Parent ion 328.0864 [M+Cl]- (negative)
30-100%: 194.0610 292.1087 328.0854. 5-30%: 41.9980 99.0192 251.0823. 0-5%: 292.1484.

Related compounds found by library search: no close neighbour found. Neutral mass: 293.1176. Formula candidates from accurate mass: C9H17ClFN7O (+1.0 ppm), C11H21Cl2N5 (-1.4 ppm), C14H16FN3O3 (-1.9 ppm), C17H15N3O2 (+2.0 ppm), C16H20ClNO2 (-4.3 ppm); 16 CHNOPSFCl formulas within 5 ppm. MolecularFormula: C14H16FN3O3. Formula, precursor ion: C14H16ClFN3O3-. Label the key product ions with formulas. 41.9980 CNO-. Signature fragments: 41.9980 = cyanate. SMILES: N(CC(C)(O)c1ccc(F)cc1)C(=O)Nc1conc1C. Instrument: Orbitrap ID-X. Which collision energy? stepped or merged NCE 15/20/60.
